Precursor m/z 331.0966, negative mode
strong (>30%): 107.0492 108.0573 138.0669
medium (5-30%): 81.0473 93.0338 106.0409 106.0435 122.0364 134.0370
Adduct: [M-H]-
Neutral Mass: 332.1040
Candidate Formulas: C16H17ClN4O2 (-0.4 ppm), C19H15F3O2 (+4.4 ppm), C8H22Cl2N8S (-8.0 ppm); 79 CHNOPSFCl formulas within 10 ppm
Formula: C16H17ClN4O2
Smiles: C1CN(C(=O)Nc2cc(COC)ncn2)Cc2ccc(Cl)cc21
Instrument: Bruker timsTOF Pro 2
Collision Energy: 60 eV
Ccs: 185.3
